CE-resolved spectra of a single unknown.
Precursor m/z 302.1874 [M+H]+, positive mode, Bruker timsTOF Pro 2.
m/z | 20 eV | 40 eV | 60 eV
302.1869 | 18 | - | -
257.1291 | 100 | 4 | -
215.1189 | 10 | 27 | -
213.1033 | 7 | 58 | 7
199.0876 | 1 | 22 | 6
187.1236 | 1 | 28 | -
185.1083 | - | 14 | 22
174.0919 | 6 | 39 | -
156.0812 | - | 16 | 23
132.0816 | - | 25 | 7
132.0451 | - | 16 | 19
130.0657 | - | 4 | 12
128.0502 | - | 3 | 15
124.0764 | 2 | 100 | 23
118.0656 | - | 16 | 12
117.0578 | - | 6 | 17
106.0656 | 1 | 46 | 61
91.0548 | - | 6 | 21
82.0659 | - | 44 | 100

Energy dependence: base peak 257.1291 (C15H17N2O2+) at low CE -> 82.0659 (C5H8N+) at high CE.
FRAGMENTS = 257.1291 C15H17N2O2+, 215.1189 C13H15N2O+, 213.1033 C13H13N2O+, 199.0876 C12H11N2O+, 187.1236 C12H15N2+, 185.1083 C12H13N2+, 174.0919 C11H12NO+, 132.0816 C9H10N+
FORMULA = C17H23N3O2
SMILES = CCNCc1ccccc1NC(=O)C(C)c1c(C)noc1C
